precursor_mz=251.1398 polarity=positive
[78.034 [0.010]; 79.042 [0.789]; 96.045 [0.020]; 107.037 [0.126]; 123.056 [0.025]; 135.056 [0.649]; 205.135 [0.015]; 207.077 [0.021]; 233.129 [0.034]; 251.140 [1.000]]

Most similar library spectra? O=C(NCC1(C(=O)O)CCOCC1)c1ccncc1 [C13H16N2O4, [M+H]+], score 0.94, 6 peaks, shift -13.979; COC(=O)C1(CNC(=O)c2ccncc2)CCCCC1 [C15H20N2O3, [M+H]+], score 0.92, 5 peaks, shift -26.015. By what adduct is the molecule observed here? [M+H]+. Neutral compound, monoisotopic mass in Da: 250.1317. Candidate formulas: C13H18N2O3 (+3.1 ppm), C11H23O4P (-3.5 ppm), C8H19ClN6O (+6.5 ppm), C11H15FN6 (-6.8 ppm), C7H19N6O2P (+7.2 ppm); 9 CHNOPSFCl formulas within 10 ppm. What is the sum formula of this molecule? C13H18N2O3. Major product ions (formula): 233.129 C13H17N2O2+, 135.056 C7H7N2O+, 107.037 C6H5NO+, 79.042 C5H5N+. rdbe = 6. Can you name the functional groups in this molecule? carboxylic acid, amide, pyridine. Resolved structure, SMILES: CCC(CC)(CNC(=O)c1ccncc1)C(=O)O. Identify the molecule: 2-ethyl-2-{[(pyridin-4-yl)formamido]methyl}butanoic acid. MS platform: Bruker timsTOF Pro 2. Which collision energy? stepped 20/40/60 eV. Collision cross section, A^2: 164.7.
